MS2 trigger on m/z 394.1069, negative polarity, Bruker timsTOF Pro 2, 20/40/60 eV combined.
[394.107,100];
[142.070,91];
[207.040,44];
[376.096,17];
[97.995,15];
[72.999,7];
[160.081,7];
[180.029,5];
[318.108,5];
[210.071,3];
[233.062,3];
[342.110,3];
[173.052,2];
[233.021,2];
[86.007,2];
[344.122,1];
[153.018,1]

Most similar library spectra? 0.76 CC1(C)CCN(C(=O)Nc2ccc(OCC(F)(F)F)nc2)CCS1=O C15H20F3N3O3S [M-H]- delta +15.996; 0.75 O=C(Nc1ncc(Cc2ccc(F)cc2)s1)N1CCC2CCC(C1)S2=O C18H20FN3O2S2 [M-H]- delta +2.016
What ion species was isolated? [M-H]-
What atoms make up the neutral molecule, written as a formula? C18H22FN3O2S2
What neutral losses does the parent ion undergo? H2O (water) to 376.096
Substructures: urea, benzene ring, thiazole, aryl fluoride
What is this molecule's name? N-{5-[(4-fluorophenyl)methyl]-1,3-thiazol-2-yl}-7,7-dimethyl-1-oxo-1lambda4,4-thiazepane-4-carboxamide
Proposed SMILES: c1cc(F)ccc1Cc1cnc(NC(=O)N2CCS(=O)C(C)(C)CC2)s1
